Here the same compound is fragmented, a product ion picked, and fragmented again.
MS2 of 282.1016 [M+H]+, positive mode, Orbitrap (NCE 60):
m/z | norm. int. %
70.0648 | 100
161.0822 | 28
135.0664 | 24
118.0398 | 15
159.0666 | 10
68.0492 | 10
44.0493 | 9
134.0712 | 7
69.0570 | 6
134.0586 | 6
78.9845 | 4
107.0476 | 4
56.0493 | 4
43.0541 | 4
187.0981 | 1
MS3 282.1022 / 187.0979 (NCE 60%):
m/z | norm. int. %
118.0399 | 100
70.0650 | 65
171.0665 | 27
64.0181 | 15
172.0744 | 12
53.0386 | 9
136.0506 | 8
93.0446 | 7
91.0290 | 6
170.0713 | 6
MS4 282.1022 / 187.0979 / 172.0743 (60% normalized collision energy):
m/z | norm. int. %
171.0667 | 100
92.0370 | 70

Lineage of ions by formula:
C11H16N5O2S+, minus CH5NO2S gives C10H11N4+, minus CH3 gives C9H8N4+
Formula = C11H15N5O2S
Smiles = CS(=O)(=O)NC1CC(Nc2ncnc3[nH]ccc23)C1
